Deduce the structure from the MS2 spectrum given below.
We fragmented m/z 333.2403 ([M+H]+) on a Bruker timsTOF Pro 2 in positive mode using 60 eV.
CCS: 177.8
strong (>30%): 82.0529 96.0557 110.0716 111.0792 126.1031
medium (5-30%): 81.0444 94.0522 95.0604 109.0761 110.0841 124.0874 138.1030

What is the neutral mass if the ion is [M+H]+? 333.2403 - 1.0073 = 332.2330 Da.
How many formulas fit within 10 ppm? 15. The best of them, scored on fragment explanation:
C17H28N6O +1.7 ppm, 100%
C14H29FN6O2 -1.7 ppm, 100%
C15H33N4O2P -3.3 ppm, 100%
C14H32N6OS -8.4 ppm, 100%
Result: C17H28N6O (+1.7 ppm, RDBE 7). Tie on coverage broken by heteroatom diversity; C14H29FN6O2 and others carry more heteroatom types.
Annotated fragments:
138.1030 C7H12N3+, loss of C10H17N3O
126.1031 C6H12N3+, loss of C11H17N3O
110.0716 C5H8N3+, loss of C12H21N3O
95.0604 C5H7N2+, loss of C12H22N4O
94.0522 C5H6N2+, loss of C12H23N4O
82.0529 C4H6N2+, loss of C13H23N4O
81.0444 C4H5N2+, loss of C13H24N4O
Substructures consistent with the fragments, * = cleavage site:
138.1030 *Cc1cnc(N(C)C)n1C
126.1031 *c1cnc(N(C)C)n1C
82.0529 *c1cnc(*)n1C
81.0444 *c1cnc(*)n1C
Identified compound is N,N,1-trimethyl-5-({[(2R,3S)-2-[1-(propan-2-yl)-1H-pyrazol-4-yl]oxolan-3-yl]amino}methyl)-1H-imidazol-2-amine; C17H28N6O; CC(C)n1cc(C2OCCC2NCc2cnc(N(C)C)n2C)cn1
